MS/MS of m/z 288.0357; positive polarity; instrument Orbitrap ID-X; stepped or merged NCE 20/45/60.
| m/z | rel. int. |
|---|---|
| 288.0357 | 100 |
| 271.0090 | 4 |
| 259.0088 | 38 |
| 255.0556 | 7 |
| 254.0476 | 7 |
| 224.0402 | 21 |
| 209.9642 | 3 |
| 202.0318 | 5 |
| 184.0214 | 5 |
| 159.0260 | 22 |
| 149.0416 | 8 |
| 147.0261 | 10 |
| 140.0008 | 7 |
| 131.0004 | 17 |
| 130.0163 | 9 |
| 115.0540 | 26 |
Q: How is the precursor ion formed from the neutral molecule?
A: [M+H-H2O]+
Q: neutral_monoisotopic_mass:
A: 305.0390
Q: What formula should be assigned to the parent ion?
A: C14H11ClN3S+
Q: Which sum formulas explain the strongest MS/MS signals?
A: 159.0260 C10H7S+, 149.0416 C9H9S+, 147.0261 C9H7S+, 140.0008 C5H3ClN3+, 130.0163 C4H5ClN3+
Q: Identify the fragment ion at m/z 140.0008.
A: C5H3ClN3+
Q: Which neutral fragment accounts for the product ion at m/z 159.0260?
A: C4H4ClN3
Q: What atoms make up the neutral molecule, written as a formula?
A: C14H12ClN3OS
Q: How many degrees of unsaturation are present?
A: 10
Q: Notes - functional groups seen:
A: alcohol, aniline nitrogen, benzene ring, thiophene, pyrimidine, aryl chloride
Q: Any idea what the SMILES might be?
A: OC(CNc1ncc(Cl)cn1)c1csc2ccccc12
